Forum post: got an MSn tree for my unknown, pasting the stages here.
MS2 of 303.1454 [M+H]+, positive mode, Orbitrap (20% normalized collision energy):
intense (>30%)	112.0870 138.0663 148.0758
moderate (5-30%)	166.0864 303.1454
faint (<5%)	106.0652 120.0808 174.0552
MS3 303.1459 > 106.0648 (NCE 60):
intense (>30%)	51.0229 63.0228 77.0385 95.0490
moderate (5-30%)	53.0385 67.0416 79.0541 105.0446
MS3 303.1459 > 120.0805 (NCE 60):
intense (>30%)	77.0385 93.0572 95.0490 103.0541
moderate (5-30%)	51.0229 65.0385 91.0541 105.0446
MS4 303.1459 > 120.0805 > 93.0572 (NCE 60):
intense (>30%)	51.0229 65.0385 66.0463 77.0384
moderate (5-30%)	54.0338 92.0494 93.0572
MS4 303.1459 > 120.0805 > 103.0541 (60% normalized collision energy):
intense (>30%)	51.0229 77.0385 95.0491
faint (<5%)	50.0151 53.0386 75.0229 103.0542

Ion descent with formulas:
C15H19N4O3+ -(C8H11N3O3)-> C7H8N+
C15H19N4O3+ -(C7H9N3O3)-> C8H10N+ -(C2H3)-> C6H7N+
C15H19N4O3+ -(C7H9N3O3)-> C8H10N+ -(H3N)-> C8H7+
1. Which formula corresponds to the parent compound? C15H18N4O3
2. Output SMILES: CCn1ccc(NC(=O)Nc2cccc(CCC(=O)O)c2)n1
